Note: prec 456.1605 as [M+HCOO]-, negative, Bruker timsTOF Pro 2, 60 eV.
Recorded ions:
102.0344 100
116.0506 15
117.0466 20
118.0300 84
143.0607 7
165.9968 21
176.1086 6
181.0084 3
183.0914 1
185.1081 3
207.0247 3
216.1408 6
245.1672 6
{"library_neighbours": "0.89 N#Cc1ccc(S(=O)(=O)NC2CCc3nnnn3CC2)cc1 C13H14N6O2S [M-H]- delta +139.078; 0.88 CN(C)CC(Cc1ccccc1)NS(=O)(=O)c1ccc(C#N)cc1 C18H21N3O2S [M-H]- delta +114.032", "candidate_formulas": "C22H25N3O3S (+1.5 ppm), C21H27ClFNO4 (+2.5 ppm), C17H32Cl2N3O2P (+3.4 ppm), C15H30N3O6PS (+7.3 ppm), C18H26F4NO3P (+8.9 ppm); 124 CHNOPSFCl formulas within 10 ppm", "formula": "C22H25N3O3S", "precursor_ion": "C23H26N3O5S-", "fragments": "245.1672 C15H21N2O-, 216.1408 C14H18NO-, 176.1086 C11H14NO-, 165.9968 C7H4NO2S-, 102.0344 C7H4N-", "smiles": "N#Cc1ccc(S(=O)(=O)N2CCC(C(=O)NCCCc3ccccc3)CC2)cc1"}
